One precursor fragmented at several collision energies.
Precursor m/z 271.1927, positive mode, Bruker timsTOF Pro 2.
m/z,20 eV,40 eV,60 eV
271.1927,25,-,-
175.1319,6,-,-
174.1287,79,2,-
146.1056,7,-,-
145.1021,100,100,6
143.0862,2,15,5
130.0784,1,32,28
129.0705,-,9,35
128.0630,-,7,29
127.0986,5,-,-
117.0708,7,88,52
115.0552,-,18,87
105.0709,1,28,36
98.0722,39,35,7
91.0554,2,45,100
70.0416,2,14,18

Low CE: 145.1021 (C11H13+) most intense. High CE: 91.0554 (C7H7+) most intense.
Q: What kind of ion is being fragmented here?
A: [M+H]+
Q: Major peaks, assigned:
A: 174.1287 C12H16N+; 145.1021 C11H13+; 143.0862 C11H11+; 130.0784 C10H10+; 129.0705 C10H9+; 128.0630 C10H8+; 117.0708 C9H9+; 115.0552 C9H7+
Q: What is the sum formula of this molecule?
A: C16H22N4
Q: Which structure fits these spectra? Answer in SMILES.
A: CCn1ncnc1CNC1CC(C)(c2ccccc2)C1
